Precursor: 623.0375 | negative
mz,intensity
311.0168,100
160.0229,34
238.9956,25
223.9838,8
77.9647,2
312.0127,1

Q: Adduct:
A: [2M-H]-
Q: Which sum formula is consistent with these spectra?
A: C12H12N2O4S2
Q: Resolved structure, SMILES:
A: CC(NS(=O)(=O)c1csc(-c2ccccc2)n1)C(=O)O
Q: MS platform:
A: Bruker timsTOF Pro 2
Q: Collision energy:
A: stepped 20/40/60 eV
Q: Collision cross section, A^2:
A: 219.4
